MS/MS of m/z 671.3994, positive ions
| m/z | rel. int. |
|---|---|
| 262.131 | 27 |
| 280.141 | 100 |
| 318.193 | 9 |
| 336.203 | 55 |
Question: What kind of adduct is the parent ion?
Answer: [2M+H]+
Question: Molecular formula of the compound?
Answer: C16H25N5O3
Question: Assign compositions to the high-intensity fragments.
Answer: 336.203 C16H26N5O3+, 280.141 C12H18N5O3+, 262.131 C12H16N5O2+
Question: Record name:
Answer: 1-tert-butyl-N-[6-oxo-2-(oxolan-2-yl)piperidin-3-yl]-1H-1,2,4-triazole-3-carboxamide
Question: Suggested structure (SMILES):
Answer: CC(C)(C)n1cnc(C(=O)NC2CCC(=O)NC2C2CCCO2)n1
Question: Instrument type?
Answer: Bruker timsTOF Pro 2
Question: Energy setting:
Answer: 40 eV
Question: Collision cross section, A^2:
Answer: 245.3
